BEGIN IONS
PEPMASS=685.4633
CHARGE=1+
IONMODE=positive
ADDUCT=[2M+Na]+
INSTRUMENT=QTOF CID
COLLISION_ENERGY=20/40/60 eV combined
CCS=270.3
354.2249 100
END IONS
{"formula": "C18H29N5O", "fragments": "354.2249 C18H29N5NaO+", "rdbe": "7"}
